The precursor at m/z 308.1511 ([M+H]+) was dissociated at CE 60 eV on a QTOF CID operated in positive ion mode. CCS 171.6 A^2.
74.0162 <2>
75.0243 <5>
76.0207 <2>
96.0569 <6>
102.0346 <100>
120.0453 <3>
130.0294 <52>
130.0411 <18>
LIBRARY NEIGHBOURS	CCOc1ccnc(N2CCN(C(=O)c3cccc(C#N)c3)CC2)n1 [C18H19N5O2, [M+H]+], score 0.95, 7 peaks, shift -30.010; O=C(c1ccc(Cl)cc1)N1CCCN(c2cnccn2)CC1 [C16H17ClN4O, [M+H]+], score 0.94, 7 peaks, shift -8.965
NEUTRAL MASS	307.1433
CANDIDATE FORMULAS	C17H17N5O (+1.7 ppm), C9H21N7O3S (+3.8 ppm), C14H23F2NO2S (+6.7 ppm); 24 CHNOPSFCl formulas within 10 ppm
FORMULA	C17H17N5O
FRAGMENTS	130.0411 C7H4N3+, 130.0294 C8H4NO+, 102.0346 C7H4N+
SMILES	N#Cc1cccc(C(=O)N2CCC(Nc3cccnn3)CC2)c1
NAME	3-{4-[(pyridazin-3-yl)amino]piperidine-1-carbonyl}benzonitrile
